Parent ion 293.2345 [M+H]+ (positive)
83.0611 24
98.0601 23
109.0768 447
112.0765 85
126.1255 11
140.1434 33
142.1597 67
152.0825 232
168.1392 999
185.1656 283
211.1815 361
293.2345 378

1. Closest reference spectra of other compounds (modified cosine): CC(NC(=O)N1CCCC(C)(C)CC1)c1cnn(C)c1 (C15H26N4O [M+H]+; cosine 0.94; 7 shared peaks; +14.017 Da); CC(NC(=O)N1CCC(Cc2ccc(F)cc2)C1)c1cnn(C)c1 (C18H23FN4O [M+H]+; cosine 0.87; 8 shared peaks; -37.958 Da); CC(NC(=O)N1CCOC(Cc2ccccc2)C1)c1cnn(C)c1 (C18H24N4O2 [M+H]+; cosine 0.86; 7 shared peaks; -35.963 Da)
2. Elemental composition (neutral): C16H28N4O
3. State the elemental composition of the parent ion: C16H29N4O+
4. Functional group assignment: urea; piperidine; pyrazole
5. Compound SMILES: CC(C)CC1CCCCN1C(=O)NC(C)c1cnn(C)c1
6. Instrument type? Bruker timsTOF Pro 2
7. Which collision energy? 20 eV
8. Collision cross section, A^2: 179.7
